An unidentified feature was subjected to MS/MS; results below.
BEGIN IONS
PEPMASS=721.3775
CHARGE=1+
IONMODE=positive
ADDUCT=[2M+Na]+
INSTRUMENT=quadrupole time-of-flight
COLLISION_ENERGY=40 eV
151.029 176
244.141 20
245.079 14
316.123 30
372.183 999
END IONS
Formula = C17H27N5OS
Groups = urea; pyrazole; thiazole
Smiles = n1c(C(C)(C)C)cc(NC(=O)N(C)Cc2nccs2)n1C(C)(C)C
